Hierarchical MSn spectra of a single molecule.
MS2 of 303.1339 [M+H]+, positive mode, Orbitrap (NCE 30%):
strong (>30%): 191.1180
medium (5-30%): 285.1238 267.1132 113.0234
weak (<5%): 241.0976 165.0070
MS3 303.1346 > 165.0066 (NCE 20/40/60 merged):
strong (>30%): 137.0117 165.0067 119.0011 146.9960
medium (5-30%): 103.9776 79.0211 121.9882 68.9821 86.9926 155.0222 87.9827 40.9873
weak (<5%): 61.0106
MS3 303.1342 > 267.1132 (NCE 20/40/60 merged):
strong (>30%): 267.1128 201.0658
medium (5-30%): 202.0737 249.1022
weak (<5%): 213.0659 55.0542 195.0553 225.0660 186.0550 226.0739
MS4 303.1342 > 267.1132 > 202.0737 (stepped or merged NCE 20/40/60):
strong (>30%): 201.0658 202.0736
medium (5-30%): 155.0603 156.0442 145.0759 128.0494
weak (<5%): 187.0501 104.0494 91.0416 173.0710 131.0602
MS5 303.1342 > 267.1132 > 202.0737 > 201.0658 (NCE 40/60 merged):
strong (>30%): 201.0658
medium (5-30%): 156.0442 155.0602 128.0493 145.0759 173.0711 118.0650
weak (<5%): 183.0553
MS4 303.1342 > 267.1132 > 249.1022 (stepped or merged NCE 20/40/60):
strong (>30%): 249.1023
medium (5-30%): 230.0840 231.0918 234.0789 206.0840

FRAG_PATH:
C16H19N2O4+ -(H4O2)-> C16H15N2O2+ -(C5H5)-> C11H10N2O2+ -(H)-> C11H9N2O2+
C16H19N2O4+ -(H4O2)-> C16H15N2O2+ -(H2O)-> C16H13N2O+
FORMULA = C16H18N2O4
SMILES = C1(=O)CCCCN1c1cccc(NC(=O)C2(C(=O)O)CC2)c1
